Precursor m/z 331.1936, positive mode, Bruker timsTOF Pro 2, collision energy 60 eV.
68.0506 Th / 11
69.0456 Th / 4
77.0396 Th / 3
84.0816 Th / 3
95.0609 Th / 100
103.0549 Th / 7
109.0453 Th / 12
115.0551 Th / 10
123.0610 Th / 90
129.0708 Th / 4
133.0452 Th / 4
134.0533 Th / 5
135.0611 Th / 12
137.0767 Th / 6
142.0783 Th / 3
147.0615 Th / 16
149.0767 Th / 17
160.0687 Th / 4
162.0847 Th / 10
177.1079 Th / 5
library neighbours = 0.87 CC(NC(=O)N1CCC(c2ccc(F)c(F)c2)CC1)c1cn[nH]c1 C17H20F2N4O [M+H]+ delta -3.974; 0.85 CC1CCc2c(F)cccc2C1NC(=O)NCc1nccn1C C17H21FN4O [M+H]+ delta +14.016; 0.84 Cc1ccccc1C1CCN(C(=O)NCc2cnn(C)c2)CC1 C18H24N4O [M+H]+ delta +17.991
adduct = [M+H]+
formula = C18H23FN4O
precursor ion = C18H24FN4O+
groups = urea; benzene ring; piperidine; pyrazole; aryl fluoride
name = 4-(4-fluoro-2-methylphenyl)-N-[1-(1H-pyrazol-4-yl)ethyl]piperidine-1-carboxamide
smiles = Cc1cc(F)ccc1C1CCN(C(=O)NC(C)c2cn[nH]c2)CC1
